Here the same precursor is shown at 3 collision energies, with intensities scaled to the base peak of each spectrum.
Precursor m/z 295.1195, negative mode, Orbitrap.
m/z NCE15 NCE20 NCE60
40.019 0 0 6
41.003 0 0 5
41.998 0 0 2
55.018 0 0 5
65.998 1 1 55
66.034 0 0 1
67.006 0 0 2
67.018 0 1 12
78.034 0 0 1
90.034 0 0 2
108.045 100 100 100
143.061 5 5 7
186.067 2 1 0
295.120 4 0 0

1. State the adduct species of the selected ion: [M-H]-
2. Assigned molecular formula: C16H16N4O2
3. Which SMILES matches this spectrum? CC(NC(=O)c1cc(C2CC2)on1)c1nc2ccccc2[nH]1
